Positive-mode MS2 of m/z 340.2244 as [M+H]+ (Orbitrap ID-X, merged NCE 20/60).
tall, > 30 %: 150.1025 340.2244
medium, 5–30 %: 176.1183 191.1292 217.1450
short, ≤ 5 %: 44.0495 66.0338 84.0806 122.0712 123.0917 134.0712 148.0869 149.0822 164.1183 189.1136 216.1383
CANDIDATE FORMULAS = C18H25N7 (-0.1 ppm), C15H34NO5P (-1.0 ppm), C15H34FN3S2 (-2.0 ppm); 12 CHNOPSFCl formulas within 5 ppm
FORMULA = C18H25N7
SMILES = c1cc(N2CCN(c3ncnc(C)c3C)CC2)nc(N2CCCC2)n1
